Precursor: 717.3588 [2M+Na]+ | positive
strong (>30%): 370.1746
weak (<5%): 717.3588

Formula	C18H25N3O4
Precursor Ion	C36H50N6NaO8+
Instrument	Bruker timsTOF Pro 2
Collision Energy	20 eV
Ccs	253.6
